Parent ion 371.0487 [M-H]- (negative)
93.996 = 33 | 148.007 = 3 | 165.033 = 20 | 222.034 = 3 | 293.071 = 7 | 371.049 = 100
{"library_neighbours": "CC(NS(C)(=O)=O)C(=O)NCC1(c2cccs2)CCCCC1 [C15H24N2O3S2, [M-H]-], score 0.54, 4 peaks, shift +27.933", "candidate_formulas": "C13H16N4O5S2 (-0.6 ppm), C18H16ClF3OS (-0.7 ppm), C19H14FO5P (-0.8 ppm), C12H15ClF6O4 (-0.9 ppm), C10H15Cl2F5N4O (+4.5 ppm); 88 CHNOPSFCl formulas within 5 ppm", "formula": "C13H16N4O5S2", "precursor_ion": "C13H15N4O5S2-", "smiles": "N(C(=O)CCNC(=O)CCc1nc(-c2ccsc2)no1)S(C)(=O)=O", "instrument": "Orbitrap ID-X", "collision_energy": "NCE 20"}
